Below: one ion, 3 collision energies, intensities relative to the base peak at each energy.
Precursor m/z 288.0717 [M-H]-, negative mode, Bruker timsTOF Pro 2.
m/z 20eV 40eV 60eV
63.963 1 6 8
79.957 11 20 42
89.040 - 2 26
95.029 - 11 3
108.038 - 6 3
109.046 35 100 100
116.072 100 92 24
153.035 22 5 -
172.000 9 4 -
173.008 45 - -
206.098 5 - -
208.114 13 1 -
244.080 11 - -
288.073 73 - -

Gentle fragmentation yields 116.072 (C5H10NO2-) as the main ion, while stronger fragmentation makes 109.046 (C7H6F-) the main ion.
Which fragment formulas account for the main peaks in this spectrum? 244.080 C11H15FNO2S-, 173.008 C7H6FO2S-, 116.072 C5H10NO2-, 109.046 C7H6F-, 95.029 C6H4F-, 89.040 C7H5-, 79.957 O3S-
Anyone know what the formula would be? C12H16FNO4S
Proposed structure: CCCN(CC(=O)O)S(=O)(=O)Cc1cccc(F)c1
